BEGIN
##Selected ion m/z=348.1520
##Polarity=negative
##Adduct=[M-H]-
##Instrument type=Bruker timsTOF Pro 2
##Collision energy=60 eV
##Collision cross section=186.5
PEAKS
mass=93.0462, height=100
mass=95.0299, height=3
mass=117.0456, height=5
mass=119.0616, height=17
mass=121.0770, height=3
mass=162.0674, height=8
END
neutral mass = 349.1590
precursor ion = C21H19FN3O-
fragments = 162.0674 C8H8N3O-, 119.0616 C7H7N2-, 93.0462 C5H5N2-
formula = C21H20FN3O
rdbe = 13
groups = amide; benzene ring; imidazole; aryl fluoride
smiles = O=C(NC(c1ccccc1)c1ccc(F)cc1)C1CCCc2[nH]cnc21
name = N-[(4-fluorophenyl)(phenyl)methyl]-4,5,6,7-tetrahydro-1H-1,3-benzodiazole-4-carboxamide
